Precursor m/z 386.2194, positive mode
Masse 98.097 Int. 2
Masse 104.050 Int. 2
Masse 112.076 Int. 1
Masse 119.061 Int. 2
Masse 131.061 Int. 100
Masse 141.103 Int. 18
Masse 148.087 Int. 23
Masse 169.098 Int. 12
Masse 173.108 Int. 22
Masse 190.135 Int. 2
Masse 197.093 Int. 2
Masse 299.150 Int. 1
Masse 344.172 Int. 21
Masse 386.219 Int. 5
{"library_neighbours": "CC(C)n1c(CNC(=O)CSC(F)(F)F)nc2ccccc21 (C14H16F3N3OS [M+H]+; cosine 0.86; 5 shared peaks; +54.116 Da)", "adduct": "[M+H]+", "candidate_formulas": "C20H27N5O3 (+1.9 ppm), C20H35NO2S2 (+3.1 ppm), C17H31ClF3N3O (+3.5 ppm), C15H28ClN9O (+4.1 ppm), C17H31N5O3S (-6.8 ppm); 52 CHNOPSFCl formulas within 10 ppm", "formula": "C20H27N5O3", "precursor_ion": "C20H28N5O3+", "fragments": "344.172 C17H22N5O3+; 173.108 C11H13N2+; 169.098 C8H13N2O2+; 148.087 C8H10N3+; 141.103 C7H13N2O+; 131.061 C8H7N2+", "groups": "amide, imide, urea, benzene ring, imidazole", "smiles": "CC(C)n1c(CNC(=O)CN2C(=O)NC(CC)(CC)C2=O)nc2ccccc21", "name": "2-(4,4-diethyl-2,5-dioxoimidazolidin-1-yl)-N-{[1-(propan-2-yl)-1H-1,3-benzodiazol-2-yl]methyl}acetamide", "instrument": "Bruker timsTOF Pro 2", "collision_energy": "40 eV", "ccs": "194.0"}
